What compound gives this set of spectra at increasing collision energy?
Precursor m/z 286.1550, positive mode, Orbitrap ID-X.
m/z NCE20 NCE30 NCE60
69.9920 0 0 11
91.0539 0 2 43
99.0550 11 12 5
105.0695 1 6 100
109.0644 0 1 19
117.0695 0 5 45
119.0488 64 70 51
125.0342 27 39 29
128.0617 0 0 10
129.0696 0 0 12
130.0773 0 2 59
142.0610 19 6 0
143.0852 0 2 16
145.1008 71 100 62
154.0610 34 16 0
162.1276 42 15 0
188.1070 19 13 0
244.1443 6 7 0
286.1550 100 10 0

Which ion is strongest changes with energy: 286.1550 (C16H20N3O2+) at the low end, 105.0695 (C8H9+) at the high end.
adduct	[M+H]+
formula	C16H19N3O2
smiles	O=C(Nc1cc(C)on1)N1CCC(c2ccccc2C)C1
